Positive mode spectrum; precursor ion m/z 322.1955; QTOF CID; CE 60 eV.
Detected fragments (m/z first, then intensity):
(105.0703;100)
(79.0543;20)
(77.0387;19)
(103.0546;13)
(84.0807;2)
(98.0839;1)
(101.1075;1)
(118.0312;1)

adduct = [M+H]+
fragments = 105.0703 C8H9+, 103.0546 C8H7+, 79.0543 C6H7+, 77.0387 C6H5+
formula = C17H27N3OS
rdbe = 6
smiles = Cc1ccc(CSCC(=O)NCCN2CCN(C)CC2)cc1
name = 2-{[(4-methylphenyl)methyl]sulfanyl}-N-[2-(4-methylpiperazin-1-yl)ethyl]acetamide
